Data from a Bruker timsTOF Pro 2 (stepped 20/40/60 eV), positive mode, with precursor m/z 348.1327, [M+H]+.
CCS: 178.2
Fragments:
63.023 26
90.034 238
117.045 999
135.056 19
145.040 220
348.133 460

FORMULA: C18H16F3N3O
SMILES: Cc1cccc(N(CC(F)(F)F)C(=O)c2ccc(C#N)c(C)n2)c1C
